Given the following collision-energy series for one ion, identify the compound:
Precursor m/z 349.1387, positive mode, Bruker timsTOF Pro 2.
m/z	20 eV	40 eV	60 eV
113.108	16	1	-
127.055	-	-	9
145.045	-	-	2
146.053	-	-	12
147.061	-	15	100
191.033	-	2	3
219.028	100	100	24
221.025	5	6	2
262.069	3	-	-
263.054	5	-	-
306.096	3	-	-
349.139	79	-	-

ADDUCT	[M+H]+
FORMULA	C18H21FN2O2S
SMILES	Cc1cc(C(=O)N2CCN(CCO)CC2)sc1-c1ccc(F)cc1
